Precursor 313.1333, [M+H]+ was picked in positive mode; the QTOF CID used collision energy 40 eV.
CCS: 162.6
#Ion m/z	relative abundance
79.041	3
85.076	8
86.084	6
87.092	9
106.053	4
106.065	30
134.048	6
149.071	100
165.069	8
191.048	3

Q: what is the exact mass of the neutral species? 312.1256
Which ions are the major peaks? 165.069 C5H13N2O2S+, 149.071 C8H9N2O+, 134.048 C7H6N2O+, 106.065 C7H8N+, 106.053 C6H6N2+, 87.092 C4H11N2+, 86.084 C4H10N2+, 85.076 C4H9N2+
Peak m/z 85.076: C4H9N2+
Top-ranked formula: C13H20N4O3S
Proposed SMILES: n1cccc(C(C)NC(=O)N2CCN(S(C)(=O)=O)CC2)c1
